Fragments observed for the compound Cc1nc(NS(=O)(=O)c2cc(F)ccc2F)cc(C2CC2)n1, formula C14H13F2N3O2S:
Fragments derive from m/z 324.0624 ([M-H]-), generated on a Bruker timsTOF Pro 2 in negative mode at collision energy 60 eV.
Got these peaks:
**TALL** 149.0521	148.0886	132.0573 [C7H6N3-]
**MEDIUM** 198.0599	173.0519	128.0319	107.0617 [C6H7N2-]	90.0357
